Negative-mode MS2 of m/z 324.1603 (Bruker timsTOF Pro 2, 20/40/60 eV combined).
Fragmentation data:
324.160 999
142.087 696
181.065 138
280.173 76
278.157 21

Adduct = [M-H]-
Formula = C20H23NO3
Smiles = O=C(O)CC1CCCN(C(=O)CCc2cccc3ccccc23)C1
